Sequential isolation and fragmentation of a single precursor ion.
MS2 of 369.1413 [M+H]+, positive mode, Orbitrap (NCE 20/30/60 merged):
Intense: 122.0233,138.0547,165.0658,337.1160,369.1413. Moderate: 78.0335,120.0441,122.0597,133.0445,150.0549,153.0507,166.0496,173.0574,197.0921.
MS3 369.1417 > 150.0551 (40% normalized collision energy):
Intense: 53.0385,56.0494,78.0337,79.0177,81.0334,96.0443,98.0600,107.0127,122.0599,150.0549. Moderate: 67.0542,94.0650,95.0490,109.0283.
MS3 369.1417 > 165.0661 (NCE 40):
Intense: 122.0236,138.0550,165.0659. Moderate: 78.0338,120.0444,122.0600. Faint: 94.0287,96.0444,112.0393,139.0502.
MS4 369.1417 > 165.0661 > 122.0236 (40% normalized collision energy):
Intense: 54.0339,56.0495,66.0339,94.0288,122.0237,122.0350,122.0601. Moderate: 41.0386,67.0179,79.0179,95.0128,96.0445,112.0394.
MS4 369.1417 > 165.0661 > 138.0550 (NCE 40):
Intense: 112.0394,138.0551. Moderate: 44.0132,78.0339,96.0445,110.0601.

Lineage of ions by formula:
C18H20F3N2O3+ -(C10H12F3NO)-> C8H8NO2+
C18H20F3N2O3+ -(C10H11F3O)-> C8H9N2O2+ -(C2H5N)-> C6H4NO2+
C18H20F3N2O3+ -(C10H11F3O)-> C8H9N2O2+ -(CHN)-> C7H8NO2+
formula	C18H19F3N2O3
smiles	COCCn1cc(C(=O)NC(C)c2cccc(C(F)(F)F)c2)ccc1=O
